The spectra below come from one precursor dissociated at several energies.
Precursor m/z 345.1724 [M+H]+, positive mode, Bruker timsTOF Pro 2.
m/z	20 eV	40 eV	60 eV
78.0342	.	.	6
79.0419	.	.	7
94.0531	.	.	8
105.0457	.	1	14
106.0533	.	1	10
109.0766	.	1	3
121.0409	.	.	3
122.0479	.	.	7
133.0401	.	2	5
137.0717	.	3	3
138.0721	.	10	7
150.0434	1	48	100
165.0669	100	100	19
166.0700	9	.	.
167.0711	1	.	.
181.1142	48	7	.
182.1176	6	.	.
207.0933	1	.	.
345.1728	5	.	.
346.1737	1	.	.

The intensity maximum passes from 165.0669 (C8H9N2O2+) at low energy to 150.0434 (C7H6N2O2+) at high energy.
Fragments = 181.1142 C10H14FN2+, 165.0669 C8H9N2O2+, 150.0434 C7H6N2O2+
Formula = C18H21FN4O2
Smiles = COc1ncc(C)cc1NC(=O)N1CCN(c2ccccc2F)CC1
